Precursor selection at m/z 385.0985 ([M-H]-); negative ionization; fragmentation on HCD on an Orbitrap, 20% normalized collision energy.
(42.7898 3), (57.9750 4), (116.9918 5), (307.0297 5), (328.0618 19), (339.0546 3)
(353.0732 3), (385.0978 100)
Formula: C17H23ClN2O4S
Fragments: 353.0732 C16H18ClN2O3S-, 57.9750 CNS-
Neutral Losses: CH4O (methanol) to 353.0732
Smiles: CCOC(=O)C1CCN(C(=S)Nc2cc(OC)c(Cl)cc2OC)CC1
Name: ethyl 1-[(4-chloro-2,5-dimethoxyphenyl)carbamothioyl]piperidine-4-carboxylate
